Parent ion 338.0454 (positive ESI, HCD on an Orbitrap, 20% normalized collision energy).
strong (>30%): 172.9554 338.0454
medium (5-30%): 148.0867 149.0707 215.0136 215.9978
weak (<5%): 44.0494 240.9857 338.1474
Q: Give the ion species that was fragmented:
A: [M+H]+
Q: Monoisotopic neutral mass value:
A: 337.0385
Q: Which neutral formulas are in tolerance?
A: C14H13ClN3O3P (-0.5 ppm), C15H13Cl2N3O2 (-1.1 ppm), C12H9FN5O4P (+1.5 ppm), C9H10F3N7S2 (-3.0 ppm), C9H7F4N7OS (+3.7 ppm); 50 CHNOPSFCl formulas within 5 ppm
Q: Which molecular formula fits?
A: C15H13Cl2N3O2
Q: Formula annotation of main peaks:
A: 215.9978 C9H8Cl2NO+; 215.0136 C9H9Cl2N2+; 172.9554 C7H3Cl2O+; 149.0707 C8H9N2O+; 148.0867 C8H10N3+
Q: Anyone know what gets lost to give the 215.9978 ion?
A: C6H6N2O
Q: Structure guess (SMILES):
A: O=C(NCCNC(=O)c1ccc(Cl)c(Cl)c1)c1ccncc1
